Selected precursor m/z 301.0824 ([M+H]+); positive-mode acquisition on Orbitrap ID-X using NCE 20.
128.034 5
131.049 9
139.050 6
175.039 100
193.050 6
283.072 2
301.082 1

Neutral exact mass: 300.0746. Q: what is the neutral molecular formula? C15H12N2O5. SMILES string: Cc1ocnc1C(=O)NCc1c(C(=O)O)oc2ccccc12.
